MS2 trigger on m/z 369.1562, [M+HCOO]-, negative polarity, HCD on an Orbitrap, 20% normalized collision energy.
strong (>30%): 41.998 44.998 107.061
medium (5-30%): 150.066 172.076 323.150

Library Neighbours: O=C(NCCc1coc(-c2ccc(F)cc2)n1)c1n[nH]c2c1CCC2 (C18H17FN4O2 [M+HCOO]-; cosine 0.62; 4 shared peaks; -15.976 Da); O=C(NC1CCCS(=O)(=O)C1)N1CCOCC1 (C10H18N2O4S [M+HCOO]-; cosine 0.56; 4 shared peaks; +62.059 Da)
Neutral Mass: 324.1586
Candidate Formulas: C18H20N4O2 (-1.9 ppm), C17H24O6 (+2.2 ppm), C15H29FO2S2 (-4.0 ppm), C11H25FN6S2 (+4.3 ppm); 19 CHNOPSFCl formulas within 5 ppm
Formula: C18H20N4O2
Fragments: 323.150 C18H19N4O2-, 172.076 C11H10NO-, 150.066 C7H8N3O-, 107.061 C6H7N2-, 41.998 CNO-
Diagnostic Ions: 41.998 = cyanate
Smiles: Cc1ccc(N2CC(NC(=O)Nc3cccc(C)n3)CC2=O)cc1
